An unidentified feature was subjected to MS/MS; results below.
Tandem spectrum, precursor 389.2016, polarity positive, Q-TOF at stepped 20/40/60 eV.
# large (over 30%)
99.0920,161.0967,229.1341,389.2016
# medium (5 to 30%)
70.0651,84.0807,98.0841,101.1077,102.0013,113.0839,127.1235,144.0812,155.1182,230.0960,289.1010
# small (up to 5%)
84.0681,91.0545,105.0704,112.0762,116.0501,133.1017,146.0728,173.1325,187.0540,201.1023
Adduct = [M+H]+
Formula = C20H28N4O2S
Smiles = CC(Sc1nnc(-c2ccc(C(C)(C)C)cc2)o1)C(=O)N1CCN(C)CC1
